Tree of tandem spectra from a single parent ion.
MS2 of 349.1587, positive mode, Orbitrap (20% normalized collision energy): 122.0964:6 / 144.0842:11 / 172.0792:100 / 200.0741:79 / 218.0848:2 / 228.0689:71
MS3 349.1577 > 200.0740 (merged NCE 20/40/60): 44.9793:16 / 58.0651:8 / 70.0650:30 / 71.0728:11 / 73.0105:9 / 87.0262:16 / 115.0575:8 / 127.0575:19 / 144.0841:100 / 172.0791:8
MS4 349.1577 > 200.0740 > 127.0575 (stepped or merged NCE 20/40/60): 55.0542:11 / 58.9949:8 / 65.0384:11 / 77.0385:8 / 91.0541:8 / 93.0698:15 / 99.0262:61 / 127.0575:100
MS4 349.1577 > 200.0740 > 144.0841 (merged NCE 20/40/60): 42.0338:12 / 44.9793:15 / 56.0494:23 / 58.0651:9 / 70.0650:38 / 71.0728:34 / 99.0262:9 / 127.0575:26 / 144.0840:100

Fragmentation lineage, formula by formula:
C18H25N2O3S+ -(C9H11NO)-> C9H14NO2S+ -(C2H3NO2)-> C7H11S+
C18H25N2O3S+ -(C9H11NO)-> C9H14NO2S+ -(C2O2)-> C7H14NS+
{"adduct": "[M+H]+", "formula": "C18H24N2O3S", "smiles": "CCC1SC(CC)C(=O)N(CC(=O)Nc2cccc(C)c2C)C1=O"}
